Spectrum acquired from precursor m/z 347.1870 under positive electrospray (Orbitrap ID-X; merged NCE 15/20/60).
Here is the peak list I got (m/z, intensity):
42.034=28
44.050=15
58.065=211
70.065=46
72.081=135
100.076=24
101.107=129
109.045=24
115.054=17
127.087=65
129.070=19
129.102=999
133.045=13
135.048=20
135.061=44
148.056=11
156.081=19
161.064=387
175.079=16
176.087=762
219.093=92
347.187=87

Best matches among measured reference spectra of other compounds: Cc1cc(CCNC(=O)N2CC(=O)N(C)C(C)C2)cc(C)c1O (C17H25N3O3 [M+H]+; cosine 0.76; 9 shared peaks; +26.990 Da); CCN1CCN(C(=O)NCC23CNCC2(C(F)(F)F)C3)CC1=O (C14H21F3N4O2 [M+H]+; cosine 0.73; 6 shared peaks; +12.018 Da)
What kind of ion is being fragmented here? [M+H]+
Composition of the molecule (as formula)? C18H23FN4O2
Structure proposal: CC1CN(C(=O)NCCc2cn(C)c3cc(F)ccc23)CC(=O)N1C
